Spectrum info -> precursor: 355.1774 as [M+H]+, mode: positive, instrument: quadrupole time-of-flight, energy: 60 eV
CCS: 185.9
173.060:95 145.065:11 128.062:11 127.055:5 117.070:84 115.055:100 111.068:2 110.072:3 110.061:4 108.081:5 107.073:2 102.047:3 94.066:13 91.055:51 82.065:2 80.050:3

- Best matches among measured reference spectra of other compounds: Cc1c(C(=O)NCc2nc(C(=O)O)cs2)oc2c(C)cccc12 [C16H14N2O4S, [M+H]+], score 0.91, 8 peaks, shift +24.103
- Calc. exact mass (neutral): 354.1692
- What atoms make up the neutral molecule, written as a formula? C19H22N4O3
- Label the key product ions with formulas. 173.060 C11H9O2+, 145.065 C10H9O+, 128.062 C10H8+, 127.055 C10H7+, 117.070 C9H9+, 115.055 C9H7+, 110.061 C6H8NO+, 102.047 C8H6+
- Candidate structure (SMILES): COC1CN(C(=O)c2oc3c(C)cccc3c2C)CC1c1cn(C)nn1
